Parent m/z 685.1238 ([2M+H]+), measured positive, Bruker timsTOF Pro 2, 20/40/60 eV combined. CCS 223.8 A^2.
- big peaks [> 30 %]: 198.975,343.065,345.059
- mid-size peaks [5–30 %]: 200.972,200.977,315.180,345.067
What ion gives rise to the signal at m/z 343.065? C14H20BrN2O3+. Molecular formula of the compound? C14H19BrN2O3. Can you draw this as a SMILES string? COc1ccc(CNC(=O)C2NCCOC2C)cc1Br.
